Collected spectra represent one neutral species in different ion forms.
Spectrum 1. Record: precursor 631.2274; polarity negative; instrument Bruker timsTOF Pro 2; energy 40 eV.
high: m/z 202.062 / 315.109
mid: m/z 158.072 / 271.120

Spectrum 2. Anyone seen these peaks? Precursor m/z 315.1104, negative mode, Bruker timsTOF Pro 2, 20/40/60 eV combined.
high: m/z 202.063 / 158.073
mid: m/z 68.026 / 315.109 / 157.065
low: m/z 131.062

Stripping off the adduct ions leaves 316.1173 from 631.2274 as [2M-H]-, 316.1177 from 315.1104 as [M-H]-.
FORMULA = C15H16N4O4
FRAGMENTS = from the [2M-H]- precursor, 271.120 C14H15N4O2-; 158.072 C9H8N3-
SMILES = OC(=O)C1COCCN1C(=O)c1ccc(-n2cncn2)c(C)c1
